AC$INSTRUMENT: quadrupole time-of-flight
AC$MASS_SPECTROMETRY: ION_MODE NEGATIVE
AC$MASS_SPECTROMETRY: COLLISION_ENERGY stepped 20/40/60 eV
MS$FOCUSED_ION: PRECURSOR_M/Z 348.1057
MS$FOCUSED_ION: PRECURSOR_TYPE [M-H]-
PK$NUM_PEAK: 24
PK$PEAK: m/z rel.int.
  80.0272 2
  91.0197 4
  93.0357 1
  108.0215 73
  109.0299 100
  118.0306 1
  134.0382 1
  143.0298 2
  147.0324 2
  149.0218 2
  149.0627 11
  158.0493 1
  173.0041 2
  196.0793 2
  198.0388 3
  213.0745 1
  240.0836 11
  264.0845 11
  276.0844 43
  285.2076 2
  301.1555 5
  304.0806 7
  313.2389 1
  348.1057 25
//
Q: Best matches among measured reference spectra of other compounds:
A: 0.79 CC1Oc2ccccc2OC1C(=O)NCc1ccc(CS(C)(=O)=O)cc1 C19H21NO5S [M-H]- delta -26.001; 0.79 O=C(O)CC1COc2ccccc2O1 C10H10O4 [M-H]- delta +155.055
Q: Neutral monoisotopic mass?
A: 349.1126
Q: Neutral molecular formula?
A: C18H17F2NO4
Q: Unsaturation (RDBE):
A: 10
Q: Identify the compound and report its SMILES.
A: CC1Oc2ccccc2OC1C(=O)NCc1ccc(OC(F)F)cc1
Q: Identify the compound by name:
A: N-{[4-(difluoromethoxy)phenyl]methyl}-3-methyl-2,3-dihydro-1,4-benzodioxine-2-carboxamide
